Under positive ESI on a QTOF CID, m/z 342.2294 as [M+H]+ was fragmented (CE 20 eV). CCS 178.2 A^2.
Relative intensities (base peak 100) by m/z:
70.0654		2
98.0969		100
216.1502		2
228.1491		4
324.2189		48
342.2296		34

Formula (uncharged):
C19H27N5O
Assign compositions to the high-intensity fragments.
324.2189 C19H26N5+; 228.1491 C14H18N3+; 98.0969 C6H12N+
SMILES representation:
n1(CC(=O)Nc2ccccc2NC2CCN(C)CC2)nc(C)cc1C
Substance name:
2-(3,5-dimethyl-1H-pyrazol-1-yl)-N-{2-[(1-methylpiperidin-4-yl)amino]phenyl}acetamide
